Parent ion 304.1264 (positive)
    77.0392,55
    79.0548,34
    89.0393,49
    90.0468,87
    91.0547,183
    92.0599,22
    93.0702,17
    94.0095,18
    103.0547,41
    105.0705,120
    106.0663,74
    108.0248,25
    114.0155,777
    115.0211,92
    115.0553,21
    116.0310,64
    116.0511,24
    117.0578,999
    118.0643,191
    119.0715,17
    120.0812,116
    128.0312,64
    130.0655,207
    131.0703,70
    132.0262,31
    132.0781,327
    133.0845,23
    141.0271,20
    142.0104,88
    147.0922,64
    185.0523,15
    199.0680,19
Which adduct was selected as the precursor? [M+H]+
What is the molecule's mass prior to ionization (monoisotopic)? 303.1183
Formulas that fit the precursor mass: C16H15F2N3O (+2.7 ppm), C12H22N3O2PS (+6.9 ppm), C12H21ClF3NO2 (-7.2 ppm); 33 CHNOPSFCl formulas within 10 ppm
What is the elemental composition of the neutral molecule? C16H15F2N3O
What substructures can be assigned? amide, tertiary amine, benzene ring, pyridine, aryl fluoride
Proposed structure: c1ccc2c(c1)N(C(=O)c1ncc(F)cc1F)CCN(C)C2
Instrument: Bruker timsTOF Pro 2
CE: 60 eV
